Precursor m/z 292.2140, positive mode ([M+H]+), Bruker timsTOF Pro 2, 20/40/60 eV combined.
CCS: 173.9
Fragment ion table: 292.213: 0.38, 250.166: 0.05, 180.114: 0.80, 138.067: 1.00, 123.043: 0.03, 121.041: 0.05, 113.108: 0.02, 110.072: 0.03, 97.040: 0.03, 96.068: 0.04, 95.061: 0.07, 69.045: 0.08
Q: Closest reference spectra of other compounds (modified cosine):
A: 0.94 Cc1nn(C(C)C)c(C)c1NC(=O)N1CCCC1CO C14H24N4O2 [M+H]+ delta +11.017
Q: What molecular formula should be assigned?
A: C15H25N5O
Q: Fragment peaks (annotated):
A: 180.114 C9H14N3O+; 138.067 C6H8N3O+; 69.045 C3H5N2+
Q: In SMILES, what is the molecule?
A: Cc1nn(C(C)C)c(C)c1NC(=O)N(CCC#N)C(C)C
